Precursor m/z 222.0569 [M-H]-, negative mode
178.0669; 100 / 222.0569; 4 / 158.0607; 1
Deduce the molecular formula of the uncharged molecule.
C11H10FNO3
What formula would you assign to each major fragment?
178.0669 C10H9FNO-
Proposed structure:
c1(C(=O)O)cc(N2CCCC2=O)ccc1F
Instrument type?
Orbitrap ID-X
CE:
NCE 15%
